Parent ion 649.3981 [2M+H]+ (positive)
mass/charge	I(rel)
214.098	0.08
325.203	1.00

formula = C19H24N4O
fragments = 325.203 C19H25N4O+, 214.098 C12H12N3O+
groups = amide, aniline nitrogen, benzene ring, pyrrolidine, pyrazole
smiles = c1cc(C(=O)N2CC3CCCC3C2)ccc1NCc1cnn(C)c1
instrument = Bruker timsTOF Pro 2
collision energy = 40 eV
ccs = 258.3
